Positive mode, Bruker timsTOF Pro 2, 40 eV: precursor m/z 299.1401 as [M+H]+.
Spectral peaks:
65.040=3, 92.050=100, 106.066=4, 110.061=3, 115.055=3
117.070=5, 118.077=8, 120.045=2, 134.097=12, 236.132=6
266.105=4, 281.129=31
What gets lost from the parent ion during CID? H2O (water) to 281.129
What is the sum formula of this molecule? C17H18N2O3
Sum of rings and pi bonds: 10
Substructures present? carboxylic acid, amide, benzene ring, pyridine
Proposed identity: 2-methyl-2-[4-(6-methylpyridine-2-amido)phenyl]propanoic acid
Annotated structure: Cc1cccc(C(=O)Nc2ccc(C(C)(C)C(=O)O)cc2)n1
